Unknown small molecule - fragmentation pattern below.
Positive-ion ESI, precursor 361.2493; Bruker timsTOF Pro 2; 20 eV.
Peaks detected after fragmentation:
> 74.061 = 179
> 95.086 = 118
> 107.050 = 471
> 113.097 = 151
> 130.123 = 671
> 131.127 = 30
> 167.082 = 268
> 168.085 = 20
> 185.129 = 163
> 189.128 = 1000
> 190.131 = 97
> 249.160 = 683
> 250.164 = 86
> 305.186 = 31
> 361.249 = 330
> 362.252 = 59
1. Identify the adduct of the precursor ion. [M+H]+
2. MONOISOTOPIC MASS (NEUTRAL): 360.2413
3. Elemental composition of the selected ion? C21H33N2O3+
4. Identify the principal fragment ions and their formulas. 249.160 C14H21N2O2+; 189.128 C13H17O+; 130.123 C7H16NO+
5. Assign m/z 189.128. C13H17O+
6. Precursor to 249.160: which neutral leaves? C7H12O
7. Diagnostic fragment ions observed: 107.050 = hydroxybenzyl
8. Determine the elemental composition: C21H32N2O3
9. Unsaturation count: 7
10. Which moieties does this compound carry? urea, benzene ring
11. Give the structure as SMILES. CC1(C)CC(NC(=O)NCc2ccc(OC3CCCCC3)cc2)CCO1
